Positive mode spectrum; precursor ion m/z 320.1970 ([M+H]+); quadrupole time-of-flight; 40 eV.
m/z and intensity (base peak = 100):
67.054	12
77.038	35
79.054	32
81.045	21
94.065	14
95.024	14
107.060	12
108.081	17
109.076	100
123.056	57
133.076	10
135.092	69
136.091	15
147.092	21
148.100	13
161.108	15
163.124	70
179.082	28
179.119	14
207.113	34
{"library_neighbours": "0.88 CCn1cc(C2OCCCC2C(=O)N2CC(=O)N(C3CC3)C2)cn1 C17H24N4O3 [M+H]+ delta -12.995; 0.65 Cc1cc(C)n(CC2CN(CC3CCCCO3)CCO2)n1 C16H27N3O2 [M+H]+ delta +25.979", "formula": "C17H25N3O3", "smiles": "CCn1cc(C2OCCCC2C(=O)N2CC(O)(C3CC3)C2)cn1", "name": "3-cyclopropyl-1-[(2R,3R)-2-(1-ethyl-1H-pyrazol-4-yl)oxane-3-carbonyl]azetidin-3-ol"}
